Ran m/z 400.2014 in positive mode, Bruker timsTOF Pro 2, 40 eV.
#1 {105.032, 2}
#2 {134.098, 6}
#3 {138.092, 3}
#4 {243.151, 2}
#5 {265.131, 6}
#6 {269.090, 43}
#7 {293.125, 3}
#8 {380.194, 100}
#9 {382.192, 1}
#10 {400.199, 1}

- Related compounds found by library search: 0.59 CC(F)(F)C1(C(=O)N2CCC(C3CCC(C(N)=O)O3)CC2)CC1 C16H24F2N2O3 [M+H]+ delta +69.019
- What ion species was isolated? [M+Na]+
- Suggest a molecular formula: C20H28FN3O3
- Annotated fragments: 380.194 C20H27N3NaO3+, 269.090 C13H14N2NaO3+, 265.131 C15H18N2NaO+
- In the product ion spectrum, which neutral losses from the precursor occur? FH (hydrogen fluoride) to 380.194
- Please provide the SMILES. CC1(F)CCCCN(C(=O)NC(C(=O)N2CCOCC2)c2ccccc2)C1
